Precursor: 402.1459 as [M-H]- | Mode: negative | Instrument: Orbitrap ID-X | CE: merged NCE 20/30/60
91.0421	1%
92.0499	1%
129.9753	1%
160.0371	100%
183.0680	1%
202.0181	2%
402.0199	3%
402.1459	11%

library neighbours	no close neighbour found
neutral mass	403.1541
formula	C18H24F3N3O2S
smiles	O=C(NCC1(N2CCSCC2)CCOCC1)Nc1cccc(C(F)(F)F)c1
